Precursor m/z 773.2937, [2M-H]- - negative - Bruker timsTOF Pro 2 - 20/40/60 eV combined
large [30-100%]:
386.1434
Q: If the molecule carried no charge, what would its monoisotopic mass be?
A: 387.1507
Q: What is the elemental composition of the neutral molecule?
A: C19H19F2N5O2
Q: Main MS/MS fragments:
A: 386.1434 C19H18F2N5O2-
